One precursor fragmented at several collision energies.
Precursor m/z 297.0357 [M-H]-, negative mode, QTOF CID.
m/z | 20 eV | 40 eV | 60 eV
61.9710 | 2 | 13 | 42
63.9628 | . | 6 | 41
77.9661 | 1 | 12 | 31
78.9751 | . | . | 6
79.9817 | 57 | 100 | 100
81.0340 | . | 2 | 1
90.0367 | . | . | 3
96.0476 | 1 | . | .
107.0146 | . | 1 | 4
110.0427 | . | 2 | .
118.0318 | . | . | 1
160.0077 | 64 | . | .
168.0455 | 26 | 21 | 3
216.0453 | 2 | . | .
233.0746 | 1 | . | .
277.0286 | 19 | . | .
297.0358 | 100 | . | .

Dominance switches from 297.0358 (C12H10FN2O4S-) to 79.9817 (H2NO2S-) across the collision energy range.
formula: C12H11FN2O4S
smiles: Cc1oc(C(=O)Nc2ccccc2F)cc1S(N)(=O)=O
